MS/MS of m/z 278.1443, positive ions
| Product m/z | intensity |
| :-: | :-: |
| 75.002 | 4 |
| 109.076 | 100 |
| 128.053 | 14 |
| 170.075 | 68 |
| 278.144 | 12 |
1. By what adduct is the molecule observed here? [M+H]+
2. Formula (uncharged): C13H19N5S
3. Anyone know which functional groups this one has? imidazole
4. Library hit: 3-cyclopentyl-N-[(4,5-dimethyl-1H-imidazol-2-yl)methyl]-1,2,4-thiadiazol-5-amine
5. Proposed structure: Cc1nc(CNc2nc(C3CCCC3)ns2)[nH]c1C
6. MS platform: Bruker timsTOF Pro 2
7. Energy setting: stepped 20/40/60 eV
